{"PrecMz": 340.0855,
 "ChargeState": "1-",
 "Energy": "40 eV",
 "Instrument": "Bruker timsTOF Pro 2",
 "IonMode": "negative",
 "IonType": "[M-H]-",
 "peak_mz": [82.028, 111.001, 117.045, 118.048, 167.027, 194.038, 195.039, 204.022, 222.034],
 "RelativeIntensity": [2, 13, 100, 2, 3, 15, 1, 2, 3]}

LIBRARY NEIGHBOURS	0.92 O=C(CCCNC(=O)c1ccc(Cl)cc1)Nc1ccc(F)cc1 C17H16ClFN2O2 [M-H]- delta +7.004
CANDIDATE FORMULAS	C18H16ClN3O2 (-1.0 ppm), C9H18ClFN7O2P (-1.3 ppm), C11H15N7O4S (+6.3 ppm), C10H20ClF4N3OS (-7.0 ppm); 76 CHNOPSFCl formulas within 10 ppm
FORMULA	C18H16ClN3O2
SMILES	N#Cc1cccc(NC(=O)CCCNC(=O)c2ccc(Cl)cc2)c1
